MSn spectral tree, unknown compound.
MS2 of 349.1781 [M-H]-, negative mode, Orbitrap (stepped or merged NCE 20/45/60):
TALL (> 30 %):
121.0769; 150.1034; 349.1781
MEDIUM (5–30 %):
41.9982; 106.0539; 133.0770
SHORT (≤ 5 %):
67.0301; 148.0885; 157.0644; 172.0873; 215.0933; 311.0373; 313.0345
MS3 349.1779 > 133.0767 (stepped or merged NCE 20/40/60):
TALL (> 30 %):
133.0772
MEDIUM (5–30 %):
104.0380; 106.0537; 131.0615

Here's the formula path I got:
C19H21N6O- -(C11H12N4O)-> C8H9N2-
Formula	C19H22N6O
Smiles	Cn1ccc(Nc2ccc(C(=O)N3CCC(c4ncc[nH]4)CC3)cc2)n1
